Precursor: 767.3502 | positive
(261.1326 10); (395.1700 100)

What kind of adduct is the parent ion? [2M+Na]+. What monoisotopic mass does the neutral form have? 372.1798. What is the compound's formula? C19H24N4O4. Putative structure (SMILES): Cc1ccc(C(=O)NCCC(=O)N2CCC(c3nc(C)no3)CC2)c(O)c1. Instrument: Bruker timsTOF Pro 2. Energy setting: 40 eV. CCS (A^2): 262.6.
